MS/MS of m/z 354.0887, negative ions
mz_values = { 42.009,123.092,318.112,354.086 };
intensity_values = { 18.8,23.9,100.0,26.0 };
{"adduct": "[M+Cl]-", "formula": "C15H18ClN5O", "smiles": "O=C(NCc1nnnn1C1CCCCC1)c1ccccc1Cl", "instrument": "Orbitrap ID-X", "collision_energy": "NCE 15/20/60 merged"}
